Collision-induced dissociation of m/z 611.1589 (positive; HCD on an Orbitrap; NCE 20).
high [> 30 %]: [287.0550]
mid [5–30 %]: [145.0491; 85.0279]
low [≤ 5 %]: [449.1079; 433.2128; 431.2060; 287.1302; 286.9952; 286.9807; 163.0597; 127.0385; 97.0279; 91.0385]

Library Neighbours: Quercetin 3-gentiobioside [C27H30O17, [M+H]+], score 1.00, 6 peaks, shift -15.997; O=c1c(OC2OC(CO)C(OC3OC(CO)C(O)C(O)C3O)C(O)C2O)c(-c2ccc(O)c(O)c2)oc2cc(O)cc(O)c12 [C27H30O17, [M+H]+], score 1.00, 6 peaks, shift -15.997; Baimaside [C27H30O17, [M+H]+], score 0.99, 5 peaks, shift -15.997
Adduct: [M+H]+
Formula: C27H30O16
Precursor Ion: C27H31O16+
Np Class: Shikimates and Phenylpropanoids; Flavonoids; Flavonols
Smiles: O=c1c(OC2OC(COC3OC(CO)C(O)C(O)C3O)C(O)C(O)C2O)c(-c2ccc(O)cc2)oc2cc(O)cc(O)c12
Name: Kaempferol 3-O-gentiobioside
Reported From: Senna alata, Tribulus terrestris and 6 more
